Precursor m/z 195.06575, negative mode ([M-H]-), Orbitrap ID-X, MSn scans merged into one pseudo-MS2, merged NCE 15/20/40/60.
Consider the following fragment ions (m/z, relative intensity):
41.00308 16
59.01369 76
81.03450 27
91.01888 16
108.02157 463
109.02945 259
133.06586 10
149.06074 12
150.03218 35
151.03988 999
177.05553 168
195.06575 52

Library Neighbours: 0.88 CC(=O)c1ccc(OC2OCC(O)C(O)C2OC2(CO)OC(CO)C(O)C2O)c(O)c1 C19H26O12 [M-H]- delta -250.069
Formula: C10H12O4
Neutral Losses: H2O (water) to 177.05553
Smiles: CC(O)CC(=O)c1cc(O)ccc1O
Name: 1-(2,5-dihydroxyphenyl)-3-hydroxybutan-1-one
